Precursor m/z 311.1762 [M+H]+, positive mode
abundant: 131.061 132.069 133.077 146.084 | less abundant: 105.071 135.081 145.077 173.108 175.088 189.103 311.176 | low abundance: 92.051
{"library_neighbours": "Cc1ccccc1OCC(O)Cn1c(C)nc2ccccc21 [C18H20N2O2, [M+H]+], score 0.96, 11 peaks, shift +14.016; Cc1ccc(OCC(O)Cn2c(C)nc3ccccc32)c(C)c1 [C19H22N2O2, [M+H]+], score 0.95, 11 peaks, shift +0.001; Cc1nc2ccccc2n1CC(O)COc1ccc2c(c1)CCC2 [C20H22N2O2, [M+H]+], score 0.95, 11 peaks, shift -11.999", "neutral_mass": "310.1681", "candidate_formulas": "C19H22N2O2 (+2.6 ppm), C18H27ClO2 (-3.3 ppm), C9H20F2N8O2 (+3.9 ppm), C15H28ClFO3 (-7.0 ppm); 25 CHNOPSFCl formulas within 10 ppm", "formula": "C19H22N2O2", "precursor_ion": "C19H23N2O2+", "fragments": "175.088 C10H11N2O+, 173.108 C11H13N2+, 146.084 C9H10N2+, 145.077 C9H9N2+, 133.077 C8H9N2+, 132.069 C8H8N2+, 131.061 C8H7N2+, 105.071 C8H9+", "smiles": "Cc1ccc(OCC(O)Cn2c(C)nc3ccccc32)cc1C", "instrument": "Bruker timsTOF Pro 2", "collision_energy": "40 eV", "ccs": "178.6"}
